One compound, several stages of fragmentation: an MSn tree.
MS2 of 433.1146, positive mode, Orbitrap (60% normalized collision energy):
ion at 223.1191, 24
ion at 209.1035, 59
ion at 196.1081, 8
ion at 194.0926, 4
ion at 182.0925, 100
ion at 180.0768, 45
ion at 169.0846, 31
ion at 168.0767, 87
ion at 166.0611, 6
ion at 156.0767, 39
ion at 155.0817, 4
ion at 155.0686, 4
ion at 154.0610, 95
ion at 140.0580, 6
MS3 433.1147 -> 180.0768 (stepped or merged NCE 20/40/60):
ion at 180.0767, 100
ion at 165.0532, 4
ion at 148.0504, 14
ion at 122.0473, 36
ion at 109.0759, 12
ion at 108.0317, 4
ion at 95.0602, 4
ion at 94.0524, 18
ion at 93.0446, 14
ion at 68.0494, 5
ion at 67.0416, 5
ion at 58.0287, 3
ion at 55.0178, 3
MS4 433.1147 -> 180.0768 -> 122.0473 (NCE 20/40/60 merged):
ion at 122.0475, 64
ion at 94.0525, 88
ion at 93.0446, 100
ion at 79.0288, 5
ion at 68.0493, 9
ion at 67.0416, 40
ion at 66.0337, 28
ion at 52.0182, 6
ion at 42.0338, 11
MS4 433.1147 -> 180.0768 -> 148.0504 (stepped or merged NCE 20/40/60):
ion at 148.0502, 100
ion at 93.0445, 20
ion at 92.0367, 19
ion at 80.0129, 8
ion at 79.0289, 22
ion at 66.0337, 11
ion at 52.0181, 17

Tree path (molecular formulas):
C17H20F3N4O4S+ -(C9H10F3NO2S)-> C8H10N3O2+ -(C2H4NO)-> C6H6N2O+
C17H20F3N4O4S+ -(C9H10F3NO2S)-> C8H10N3O2+ -(CH4O)-> C7H6N3O+
1. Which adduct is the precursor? [M+H]+
2. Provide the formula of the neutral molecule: C17H19F3N4O4S
3. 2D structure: COc1cc(N2CCN(S(=O)(=O)c3ccc(C(F)(F)F)cc3)CC2)nc(OC)n1
